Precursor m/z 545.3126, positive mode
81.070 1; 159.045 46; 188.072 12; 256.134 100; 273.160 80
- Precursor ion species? [2M+H]+
- Formula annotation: C16H20N2O2
- Total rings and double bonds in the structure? 8
- Translate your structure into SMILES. c12cc(C)ccc1oc(C(=O)N1CCC(C)(N)CC1)c2
- MS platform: Bruker timsTOF Pro 2
- Collision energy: stepped 20/40/60 eV
- CCS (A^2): 291.1
